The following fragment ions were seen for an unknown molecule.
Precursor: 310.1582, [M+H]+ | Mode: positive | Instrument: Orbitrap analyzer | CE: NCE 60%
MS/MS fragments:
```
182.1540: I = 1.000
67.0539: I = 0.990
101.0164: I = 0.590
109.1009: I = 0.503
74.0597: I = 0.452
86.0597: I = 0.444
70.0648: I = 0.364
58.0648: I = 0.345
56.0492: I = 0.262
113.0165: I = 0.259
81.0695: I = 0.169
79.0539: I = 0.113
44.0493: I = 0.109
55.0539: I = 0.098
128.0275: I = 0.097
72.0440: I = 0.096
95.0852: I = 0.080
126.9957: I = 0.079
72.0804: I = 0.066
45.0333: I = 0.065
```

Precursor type [M+H]+; M(neutral) = 310.1582 - 1.0073 = 309.1509 Da.
We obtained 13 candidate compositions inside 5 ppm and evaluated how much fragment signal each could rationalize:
C15H23N3O2S -0.6 ppm, 100%
C13H25FNO4P +1.3 ppm, 100%
C12H24FN3O3S -4.3 ppm, 99%
Tied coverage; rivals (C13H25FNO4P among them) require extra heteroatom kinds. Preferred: C15H23N3O2S, -0.6 ppm, RDBE 6.
My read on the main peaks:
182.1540 C11H20NO+, loss of C4H4N2OS
109.1009 C8H13+, loss of C7H11N3O2S
101.0164 C3H5N2S+, loss of C12H19NO2
86.0597 C4H8NO+, loss of C11H16N2OS
74.0597 C3H8NO+, loss of C12H16N2OS
70.0648 C4H8N+, loss of C11H16N2O2S
67.0539 C5H7+, loss of C10H17N3O2S
The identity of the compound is C1CCCC2(CC1)CN(CC(=O)Nc1nccs1)CCO2, formula C15H23N3O2S.
